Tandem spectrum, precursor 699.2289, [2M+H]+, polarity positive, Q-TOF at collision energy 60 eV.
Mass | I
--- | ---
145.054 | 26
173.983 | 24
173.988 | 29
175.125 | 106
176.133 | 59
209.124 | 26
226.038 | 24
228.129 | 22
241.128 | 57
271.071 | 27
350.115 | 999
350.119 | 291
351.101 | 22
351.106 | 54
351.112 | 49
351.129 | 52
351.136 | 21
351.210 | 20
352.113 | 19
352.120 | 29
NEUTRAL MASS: 349.1096
FORMULA: C16H19N3O4S
SMILES: NS(=O)(=O)c1cc(C(=O)N2CCCCCC2c2ccncc2)co1
NAME: 4-[2-(pyridin-4-yl)azepane-1-carbonyl]furan-2-sulfonamide
